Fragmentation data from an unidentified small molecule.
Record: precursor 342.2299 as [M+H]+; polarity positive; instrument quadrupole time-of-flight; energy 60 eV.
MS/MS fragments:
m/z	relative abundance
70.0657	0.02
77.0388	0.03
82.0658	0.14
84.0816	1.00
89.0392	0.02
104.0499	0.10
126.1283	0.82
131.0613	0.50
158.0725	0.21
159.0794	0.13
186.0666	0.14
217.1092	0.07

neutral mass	341.2216
precursor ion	C19H28N5O+
fragments	186.0666 C10H8N3O+; 158.0725 C9H8N3+; 126.1283 C8H16N+; 84.0816 C5H10N+; 82.0658 C5H8N+
diagnostic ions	84.0816 = tetrahydropyridinium (piperidine type); 77.0388 = phenyl
formula	C19H27N5O
rdbe	9
groups	amide, tertiary amine, benzene ring, piperidine
smiles	CC(C)N1CCC(N(C)C(=O)Cc2ccc(-n3cnnc3)cc2)CC1
